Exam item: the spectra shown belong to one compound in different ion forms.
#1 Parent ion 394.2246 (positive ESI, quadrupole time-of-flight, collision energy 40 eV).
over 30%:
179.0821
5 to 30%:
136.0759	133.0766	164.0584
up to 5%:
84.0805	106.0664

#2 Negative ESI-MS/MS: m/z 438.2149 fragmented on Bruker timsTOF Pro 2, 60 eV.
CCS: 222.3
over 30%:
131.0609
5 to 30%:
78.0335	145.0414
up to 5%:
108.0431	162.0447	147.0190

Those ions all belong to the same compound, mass 393.2173 from 394.2246 as [M+H]+; 393.2167 from 438.2149 as [M+HCOO]-.
1. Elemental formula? C22H27N5O2
2. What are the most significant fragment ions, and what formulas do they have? from the [M+H]+ precursor, 179.0821 C9H11N2O2+, 136.0759 C8H10NO+, 133.0766 C8H9N2+, 84.0805 C5H10N+
3. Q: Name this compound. N-[1-(3-methoxypyridin-4-yl)ethyl]-4-(2-methyl-1H-1,3-benzodiazol-1-yl)piperidine-1-carboxamide
4. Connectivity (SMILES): COc1cnccc1C(C)NC(=O)N1CCC(n2c(C)nc3ccccc32)CC1
